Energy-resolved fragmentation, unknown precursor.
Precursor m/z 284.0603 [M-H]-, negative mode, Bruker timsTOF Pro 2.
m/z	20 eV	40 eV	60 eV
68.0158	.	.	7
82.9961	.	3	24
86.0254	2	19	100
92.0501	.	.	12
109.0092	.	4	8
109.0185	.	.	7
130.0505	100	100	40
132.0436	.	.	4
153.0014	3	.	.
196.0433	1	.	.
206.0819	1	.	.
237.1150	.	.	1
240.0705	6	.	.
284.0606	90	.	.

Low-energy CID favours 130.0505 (C5H8NO3-), whereas high-energy CID favours 86.0254 (C3H4NO2-).
Fragments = 130.0505 C5H8NO3-, 86.0254 C3H4NO2-, 82.9961 C4H3S-
Formula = C12H15NO5S
Smiles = O=C(O)CC(NC(=O)C1COCCO1)c1cccs1
